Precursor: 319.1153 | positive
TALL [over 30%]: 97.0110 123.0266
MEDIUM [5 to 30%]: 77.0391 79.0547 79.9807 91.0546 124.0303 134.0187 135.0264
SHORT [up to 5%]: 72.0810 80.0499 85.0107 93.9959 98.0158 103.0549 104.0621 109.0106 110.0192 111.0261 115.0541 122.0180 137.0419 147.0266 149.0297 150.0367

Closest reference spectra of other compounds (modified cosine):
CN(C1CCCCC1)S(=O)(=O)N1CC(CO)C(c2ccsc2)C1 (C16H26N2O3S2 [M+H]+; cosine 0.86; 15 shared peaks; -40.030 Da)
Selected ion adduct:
[M+H]+
What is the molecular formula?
C13H22N2O3S2
Proposed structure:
CCN(CC)S(=O)(=O)N1CC(CO)C(c2ccsc2)C1
Instrument:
Bruker timsTOF Pro 2
CE:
60 eV
CCS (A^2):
168.0
